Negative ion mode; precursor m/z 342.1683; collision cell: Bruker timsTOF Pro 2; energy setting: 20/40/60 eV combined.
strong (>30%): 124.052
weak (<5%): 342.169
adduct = [M-H]-
neutral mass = 343.1757
formula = C16H21N7O2
smiles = Cc1cc(C(=O)NCCC(=O)N2CCN(c3ncccn3)CC2)[nH]n1
